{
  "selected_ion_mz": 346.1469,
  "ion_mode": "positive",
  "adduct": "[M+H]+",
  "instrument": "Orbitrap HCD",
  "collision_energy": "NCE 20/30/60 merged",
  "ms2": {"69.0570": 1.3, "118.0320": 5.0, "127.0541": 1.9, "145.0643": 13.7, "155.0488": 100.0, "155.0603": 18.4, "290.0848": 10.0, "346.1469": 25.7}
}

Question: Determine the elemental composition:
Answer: C19H23NO3S
Question: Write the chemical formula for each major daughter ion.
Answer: 290.0848 C15H16NO3S+, 155.0488 C11H7O+, 118.0320 C4H8NOS+
Question: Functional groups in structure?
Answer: amide; sulfone; benzene ring; pyrrolidine
Question: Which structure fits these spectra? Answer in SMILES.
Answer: CC(C)(C)S(=O)(=O)C1CCN(C(=O)c2ccc3ccccc3c2)C1
